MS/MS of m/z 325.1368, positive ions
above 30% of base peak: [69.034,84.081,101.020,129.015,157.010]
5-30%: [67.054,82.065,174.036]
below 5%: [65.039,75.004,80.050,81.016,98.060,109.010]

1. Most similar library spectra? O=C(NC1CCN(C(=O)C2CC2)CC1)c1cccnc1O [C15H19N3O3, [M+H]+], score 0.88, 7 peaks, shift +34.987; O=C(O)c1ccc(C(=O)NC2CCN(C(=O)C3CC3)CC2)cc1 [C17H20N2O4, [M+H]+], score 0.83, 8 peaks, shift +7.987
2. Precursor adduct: [M+H]+
3. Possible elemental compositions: C13H19F3N2O4 (-0.5 ppm), C11H22ClFN6S (-1.2 ppm), C16H18F2N2O3 (+3.0 ppm), C9H15F3N8O2 (+7.8 ppm); 49 CHNOPSFCl formulas within 10 ppm
4. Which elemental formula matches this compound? C16H18F2N2O3
5. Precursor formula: C16H19F2N2O3+
6. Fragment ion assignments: 157.010 C7H3F2O2+; 84.081 C5H10N+; 69.034 C4H5O+
7. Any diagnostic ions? 84.081 = tetrahydropyridinium (piperidine type)
8. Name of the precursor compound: N-(1-cyclopropanecarbonylpiperidin-4-yl)-2,6-difluoro-3-hydroxybenzamide
9. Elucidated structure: O=C(NC1CCN(C(=O)C2CC2)CC1)c1c(F)ccc(O)c1F
10. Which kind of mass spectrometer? Bruker timsTOF Pro 2
11. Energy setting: 60 eV
12. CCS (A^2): 172.4
